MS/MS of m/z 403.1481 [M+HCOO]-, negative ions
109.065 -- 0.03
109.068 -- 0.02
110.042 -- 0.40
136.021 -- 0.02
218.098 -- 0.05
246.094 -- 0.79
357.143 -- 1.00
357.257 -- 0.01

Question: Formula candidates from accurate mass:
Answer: C13H20F2N8S (-0.2 ppm), C20H20F2N2O2 (+1.7 ppm), C13H25F2N2O5P (+8.3 ppm); 76 CHNOPSFCl formulas within 10 ppm
Question: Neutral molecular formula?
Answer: C20H20F2N2O2
Question: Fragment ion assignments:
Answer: 357.143 C20H19F2N2O2-; 110.042 C6H5FN-
Question: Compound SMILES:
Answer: O=C(Nc1ccc(F)cc1)C1CCC(C(=O)Nc2ccc(F)cc2)CC1
Question: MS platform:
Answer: Bruker timsTOF Pro 2
Question: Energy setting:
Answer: stepped 20/40/60 eV
Question: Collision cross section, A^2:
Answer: 196.0
